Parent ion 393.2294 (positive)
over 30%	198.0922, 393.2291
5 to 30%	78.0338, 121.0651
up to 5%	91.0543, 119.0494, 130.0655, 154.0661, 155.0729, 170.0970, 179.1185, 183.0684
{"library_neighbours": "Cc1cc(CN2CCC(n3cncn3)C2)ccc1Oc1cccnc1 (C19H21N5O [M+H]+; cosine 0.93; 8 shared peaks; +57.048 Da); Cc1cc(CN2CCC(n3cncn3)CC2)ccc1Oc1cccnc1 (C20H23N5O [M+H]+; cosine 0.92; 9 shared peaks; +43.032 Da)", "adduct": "[M+H]+", "neutral_mass": "392.2212", "candidate_formulas": "C23H28N4O2 (+2.3 ppm), C18H34FN2O4P (-4.8 ppm), C14H31F3N4O5 (-6.5 ppm); 55 CHNOPSFCl formulas within 10 ppm", "formula": "C23H28N4O2", "fragments": "198.0922 C13H12NO+; 179.1185 C10H15N2O+; 121.0651 C8H9O+; 78.0338 C5H4N+", "rdbe": "12", "smiles": "CCn1ccnc1C1OCCCC1NCc1ccc(Oc2cccnc2)c(C)c1", "instrument": "Bruker timsTOF Pro 2", "collision_energy": "stepped 20/40/60 eV", "ccs": "190.6"}
